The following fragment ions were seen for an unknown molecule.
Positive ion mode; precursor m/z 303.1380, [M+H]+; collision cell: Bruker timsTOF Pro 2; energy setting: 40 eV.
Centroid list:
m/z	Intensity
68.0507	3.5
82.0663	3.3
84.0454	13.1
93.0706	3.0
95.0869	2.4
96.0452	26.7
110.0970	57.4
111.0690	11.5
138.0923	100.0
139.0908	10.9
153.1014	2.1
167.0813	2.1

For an [M+H]+ ion, the uncharged species has mass 303.1380 - 1.0073 = 302.1307 Da.
Taking C13H22N2O4S from the 39 candidates at 10 ppm (+2.3 ppm error, RDBE 4).
Identify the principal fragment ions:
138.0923 C8H12NO+, loss of C5H11NO3S
111.0690 C6H9NO+, loss of C7H14NO3S
110.0970 C7H12N+, loss of C6H11NO4S
96.0452 C5H6NO+, loss of C8H17NO3S
84.0454 C4H6NO+, loss of C9H17NO3S
Hence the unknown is CC1CC1N1CC(NC(=O)C(C)(C)S(C)(=O)=O)CC1=O, corresponding to C13H22N2O4S.
